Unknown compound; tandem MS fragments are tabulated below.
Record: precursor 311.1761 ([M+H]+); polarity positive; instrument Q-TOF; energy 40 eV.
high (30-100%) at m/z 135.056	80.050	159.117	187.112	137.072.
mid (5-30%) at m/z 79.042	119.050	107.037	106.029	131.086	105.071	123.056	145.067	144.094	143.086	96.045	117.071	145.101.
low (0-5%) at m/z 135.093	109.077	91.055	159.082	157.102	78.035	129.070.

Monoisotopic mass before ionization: 310.1681
Annotated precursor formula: C19H23N2O2+
Assign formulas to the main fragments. 187.112 C13H15O+, 159.117 C12H15+, 137.072 C7H9N2O+, 135.056 C7H7N2O+, 80.050 C5H6N+
Which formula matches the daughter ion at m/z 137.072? C7H9N2O+
Identify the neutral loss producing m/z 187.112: C6H8N2O
Which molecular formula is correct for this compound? C19H22N2O2
In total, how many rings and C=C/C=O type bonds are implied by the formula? 10
Contained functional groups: amide; benzene ring; pyridine
Any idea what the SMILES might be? Cc1ccc(C2OCCCC2CNC(=O)c2ccncc2)cc1
What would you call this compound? N-{[2-(4-methylphenyl)oxan-3-yl]methyl}pyridine-4-carboxamide
